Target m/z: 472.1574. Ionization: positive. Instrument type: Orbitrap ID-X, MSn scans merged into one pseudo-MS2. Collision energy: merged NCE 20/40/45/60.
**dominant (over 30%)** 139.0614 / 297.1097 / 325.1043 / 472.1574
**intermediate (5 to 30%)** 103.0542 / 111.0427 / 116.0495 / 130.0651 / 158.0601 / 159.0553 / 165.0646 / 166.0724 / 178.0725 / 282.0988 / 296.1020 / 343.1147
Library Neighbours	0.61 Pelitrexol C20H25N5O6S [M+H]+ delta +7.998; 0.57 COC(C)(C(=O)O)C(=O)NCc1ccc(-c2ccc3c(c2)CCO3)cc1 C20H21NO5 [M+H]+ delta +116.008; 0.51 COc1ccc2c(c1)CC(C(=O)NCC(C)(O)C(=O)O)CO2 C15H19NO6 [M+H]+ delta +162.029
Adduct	[M+H]+
Candidate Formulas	C20H21N7O7 (-0.3 ppm), C19H24F6N3O2P (-1.9 ppm), C14H30N7O5PS2 (+2.9 ppm); 146 CHNOPSFCl formulas within 5 ppm
Formula	C20H21N7O7
Smiles	Nc1nc(=O)c2c([nH]1)NCC1CN(c3ccc(C(=O)NC(CCC(=O)O)C(=O)O)cc3)C(=O)N21
